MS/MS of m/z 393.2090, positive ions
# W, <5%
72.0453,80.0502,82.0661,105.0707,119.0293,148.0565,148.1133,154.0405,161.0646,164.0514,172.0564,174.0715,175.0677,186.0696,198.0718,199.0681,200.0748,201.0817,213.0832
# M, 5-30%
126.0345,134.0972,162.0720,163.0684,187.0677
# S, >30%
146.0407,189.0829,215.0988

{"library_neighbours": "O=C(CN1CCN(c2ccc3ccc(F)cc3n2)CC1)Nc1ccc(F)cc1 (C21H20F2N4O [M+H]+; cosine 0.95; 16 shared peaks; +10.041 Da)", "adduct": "[M+H]+", "formula": "C23H25FN4O", "fragments": "215.0988 C13H12FN2+, 189.0829 C11H10FN2+, 146.0407 C9H5FN+", "smiles": "c1(C)cccc(C)c1NC(=O)CN1CCN(c2ccc3ccc(F)cc3n2)CC1", "instrument": "Bruker timsTOF Pro 2", "collision_energy": "60 eV", "ccs": "190.0"}
